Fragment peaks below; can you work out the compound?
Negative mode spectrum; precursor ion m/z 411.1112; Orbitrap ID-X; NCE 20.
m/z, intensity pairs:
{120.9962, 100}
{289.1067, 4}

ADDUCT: [M-H]-
NEUTRAL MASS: 412.1192
FRAGMENTS: 289.1067 C16H17O5-; 120.9962 C3H5O3S-
FORMULA: C19H24O8S
RDBE: 8
NAME: Sumalarin C
SMILES: CC1CCCC(SCC(O)C(=O)O)CC(=O)c2c(O)cc(O)cc2CC(=O)O1
REPORTED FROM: Penicillium sumatraense
